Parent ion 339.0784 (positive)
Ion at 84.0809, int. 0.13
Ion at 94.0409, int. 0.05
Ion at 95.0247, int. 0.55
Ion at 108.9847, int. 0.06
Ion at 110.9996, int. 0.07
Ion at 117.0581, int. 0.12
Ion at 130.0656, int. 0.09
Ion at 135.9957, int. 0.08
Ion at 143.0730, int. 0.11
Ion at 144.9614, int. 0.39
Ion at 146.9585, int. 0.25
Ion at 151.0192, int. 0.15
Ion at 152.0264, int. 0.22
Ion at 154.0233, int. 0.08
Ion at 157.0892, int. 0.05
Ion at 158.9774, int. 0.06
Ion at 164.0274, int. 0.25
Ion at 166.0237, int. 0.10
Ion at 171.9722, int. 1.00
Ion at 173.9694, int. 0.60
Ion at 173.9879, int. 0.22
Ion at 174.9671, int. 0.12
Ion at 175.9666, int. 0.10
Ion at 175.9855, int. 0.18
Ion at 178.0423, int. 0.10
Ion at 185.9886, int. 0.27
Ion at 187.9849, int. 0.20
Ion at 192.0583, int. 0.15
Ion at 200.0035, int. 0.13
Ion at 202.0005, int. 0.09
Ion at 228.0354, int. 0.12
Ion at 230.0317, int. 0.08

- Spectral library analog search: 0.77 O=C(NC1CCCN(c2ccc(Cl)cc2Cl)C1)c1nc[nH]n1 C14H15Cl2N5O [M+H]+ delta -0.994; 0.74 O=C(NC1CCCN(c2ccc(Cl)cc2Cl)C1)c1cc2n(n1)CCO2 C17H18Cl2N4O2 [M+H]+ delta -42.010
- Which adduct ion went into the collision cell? [M+H]+
- What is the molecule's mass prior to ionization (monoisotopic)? 338.0701
- Which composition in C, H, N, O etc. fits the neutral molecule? C15H16Cl2N4O
- Chemical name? N-[1-(2,4-dichlorophenyl)piperidin-3-yl]-1H-pyrazole-3-carboxamide
- Canonical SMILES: O=C(NC1CCCN(c2ccc(Cl)cc2Cl)C1)c1cc[nH]n1
- Instrument: Bruker timsTOF Pro 2
- CE: 60 eV
- CCS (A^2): 174.0
